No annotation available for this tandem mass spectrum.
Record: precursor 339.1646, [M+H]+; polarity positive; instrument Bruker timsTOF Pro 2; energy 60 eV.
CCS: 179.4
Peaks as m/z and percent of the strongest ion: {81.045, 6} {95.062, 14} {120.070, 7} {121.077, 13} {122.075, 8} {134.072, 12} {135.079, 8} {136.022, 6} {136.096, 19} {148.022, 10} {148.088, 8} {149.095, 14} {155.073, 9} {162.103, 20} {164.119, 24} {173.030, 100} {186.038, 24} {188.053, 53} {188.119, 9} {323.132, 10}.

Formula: C19H22N4S
Groups: aniline nitrogen; benzene ring; pyrrolidine; thiazole; pyrimidine
Smiles: CC(C)(C)c1nccc(N2CCCC2c2nc3ccccc3s2)n1
